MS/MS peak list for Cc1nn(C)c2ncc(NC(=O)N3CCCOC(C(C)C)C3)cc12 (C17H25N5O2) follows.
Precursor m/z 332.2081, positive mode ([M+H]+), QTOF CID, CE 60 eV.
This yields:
peak_mz:120.055; int:421 | peak_mz:174.128; int:126 | peak_mz:184.100; int:57 | peak_mz:189.077; int:999; label:C9H9N4O+ | peak_mz:209.117; int:52 | peak_mz:215.085; int:101
Ion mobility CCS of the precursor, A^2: 261.0
